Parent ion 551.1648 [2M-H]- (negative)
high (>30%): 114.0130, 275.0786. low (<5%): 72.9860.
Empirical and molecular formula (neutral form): C10H14F2N4OS
Best-matching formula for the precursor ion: C20H27F4N8O2S2-
Canonical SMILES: C(=O)(NCCC1CC(F)(F)C1)Nc1nnc(C)s1
MS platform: Bruker timsTOF Pro 2
Energy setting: 20/40/60 eV combined
Collision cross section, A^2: 228.1
